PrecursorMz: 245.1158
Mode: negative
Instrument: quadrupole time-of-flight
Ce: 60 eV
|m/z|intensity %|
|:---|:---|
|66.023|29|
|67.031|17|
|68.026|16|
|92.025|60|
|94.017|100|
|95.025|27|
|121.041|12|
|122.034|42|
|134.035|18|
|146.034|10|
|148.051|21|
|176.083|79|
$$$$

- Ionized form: [M-H]-
- Determine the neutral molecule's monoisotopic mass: 246.1229
- Elemental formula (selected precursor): C11H13N6O-
- Fragment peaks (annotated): 176.083 C9H10N3O-; 148.051 C7H6N3O-; 134.035 C6H4N3O-; 122.034 C5H4N3O-; 95.025 C4H3N2O-; 92.025 C4H2N3-; 67.031 C3H3N2-; 66.023 C3H2N2-
- Assignment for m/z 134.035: C6H4N3O-
- m/z 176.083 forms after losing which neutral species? C2H3N3
- MolecularFormula: C11H14N6O
- Calc. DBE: 8
- Which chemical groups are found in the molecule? amide; piperidine; pyrazole
- Structure, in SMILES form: O=C(c1cn[nH]c1)N1CCCC(n2ccnn2)C1
